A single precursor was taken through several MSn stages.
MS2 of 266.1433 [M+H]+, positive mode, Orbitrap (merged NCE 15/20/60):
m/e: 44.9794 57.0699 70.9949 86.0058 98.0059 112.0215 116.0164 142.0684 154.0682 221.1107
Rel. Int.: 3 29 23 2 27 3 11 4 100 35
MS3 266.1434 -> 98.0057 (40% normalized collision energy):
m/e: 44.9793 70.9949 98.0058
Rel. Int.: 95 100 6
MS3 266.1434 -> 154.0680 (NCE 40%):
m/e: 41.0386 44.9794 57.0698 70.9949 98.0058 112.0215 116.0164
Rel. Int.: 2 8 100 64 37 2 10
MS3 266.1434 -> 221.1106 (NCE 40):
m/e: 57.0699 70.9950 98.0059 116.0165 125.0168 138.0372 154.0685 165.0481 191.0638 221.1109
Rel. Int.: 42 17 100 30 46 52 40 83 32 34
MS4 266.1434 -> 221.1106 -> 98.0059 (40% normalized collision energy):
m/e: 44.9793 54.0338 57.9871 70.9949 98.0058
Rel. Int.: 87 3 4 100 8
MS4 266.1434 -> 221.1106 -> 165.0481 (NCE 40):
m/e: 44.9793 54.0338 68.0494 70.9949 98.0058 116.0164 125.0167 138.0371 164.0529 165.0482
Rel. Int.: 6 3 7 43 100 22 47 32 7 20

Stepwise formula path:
C12H20N5S+ -(C8H16N4)-> C4H4NS+
C12H20N5S+ -(C4H8N4)-> C8H12NS+
C12H20N5S+ -(H3N3)-> C12H17N2S+ -(C8H13N)-> C4H4NS+
C12H20N5S+ -(H3N3)-> C12H17N2S+ -(C4H8)-> C8H9N2S+
State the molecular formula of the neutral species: C12H19N5S. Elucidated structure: CC(N)c1cn(Cc2csc(C(C)(C)C)n2)nn1. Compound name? 1-{1-[(2-tert-butyl-1,3-thiazol-4-yl)methyl]-1H-1,2,3-triazol-4-yl}ethan-1-amine.
